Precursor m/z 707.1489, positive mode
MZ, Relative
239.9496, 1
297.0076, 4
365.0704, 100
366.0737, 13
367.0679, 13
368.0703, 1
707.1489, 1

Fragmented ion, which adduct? [2M+Na]+. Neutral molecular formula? C15H19ClN2O3S. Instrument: Bruker timsTOF Pro 2. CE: stepped 20/40/60 eV. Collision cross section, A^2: 254.9.
